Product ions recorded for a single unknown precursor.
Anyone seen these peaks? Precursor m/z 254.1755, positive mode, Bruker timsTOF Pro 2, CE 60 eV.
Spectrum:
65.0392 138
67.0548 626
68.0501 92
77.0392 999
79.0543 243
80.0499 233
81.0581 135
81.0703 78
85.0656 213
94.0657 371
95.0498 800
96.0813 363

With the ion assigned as [M+H]+, the free molecule has mass 254.1755 - 1.0073 = 253.1682.
Only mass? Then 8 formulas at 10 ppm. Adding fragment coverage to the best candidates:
C14H23NO3 +1.7 ppm, 100%
C7H20FN7O2 +7.8 ppm, 62%
C12H20FN5 -8.1 ppm, 95%
Note: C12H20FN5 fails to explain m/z 85.0656, but C14H23NO3 accounts for it as C5H9O+.
C14H23NO3 was retained as the molecular formula: +1.7 ppm, RDBE 4, best fragment agreement.
Product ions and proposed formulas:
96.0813 C6H10N+, loss of C8H14O3
95.0498 C6H7O+, loss of C8H17NO2
94.0657 C6H8N+, loss of C8H16O3
85.0656 C5H9O+, loss of C9H15NO2
80.0499 C5H6N+, loss of C9H18O3
79.0543 C6H7+, loss of C8H17NO3
77.0392 C6H5+, loss of C8H19NO3
67.0548 C5H7+, loss of C9H17NO3
65.0392 C5H5+, loss of C9H19NO3
Each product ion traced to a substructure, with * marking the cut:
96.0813 *C1CN(*)CC12CC2
95.0498 *C(=O)C1(*)CCCC1
94.0657 *C1CN(*)CC12CC2
67.0548 *C1(*)CCCC1
Assigned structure CCOC1(C(=O)N2CC(O)C3(CC3)C2)CCCC1; molecular formula C14H23NO3.
